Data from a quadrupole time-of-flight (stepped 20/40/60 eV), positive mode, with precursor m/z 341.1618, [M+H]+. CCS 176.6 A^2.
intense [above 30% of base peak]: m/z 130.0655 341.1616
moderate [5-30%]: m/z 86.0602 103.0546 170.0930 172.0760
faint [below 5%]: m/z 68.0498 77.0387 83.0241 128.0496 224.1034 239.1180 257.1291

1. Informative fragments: 77.0387 = phenyl
2. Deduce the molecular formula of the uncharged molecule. C18H20N4O3
3. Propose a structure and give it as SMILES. Cc1noc(C2CC(O)CN2C(=O)CCn2ccc3ccccc32)n1
